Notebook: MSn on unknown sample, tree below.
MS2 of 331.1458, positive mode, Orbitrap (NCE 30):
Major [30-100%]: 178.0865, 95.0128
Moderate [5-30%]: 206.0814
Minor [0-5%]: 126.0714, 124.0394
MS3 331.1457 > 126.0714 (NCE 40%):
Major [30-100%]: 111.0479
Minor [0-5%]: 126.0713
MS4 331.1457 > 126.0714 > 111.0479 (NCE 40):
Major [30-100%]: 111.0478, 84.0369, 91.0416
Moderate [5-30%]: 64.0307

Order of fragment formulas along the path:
C18H20FN2O3+ -(C11H11NO3)-> C7H9FN+ -(CH3)-> C6H6FN+
What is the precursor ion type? [M+H]+
Which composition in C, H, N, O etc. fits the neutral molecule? C18H19FN2O3
Structure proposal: CN(C(=O)C1CCN(C(=O)c2ccoc2)CC1)c1ccccc1F
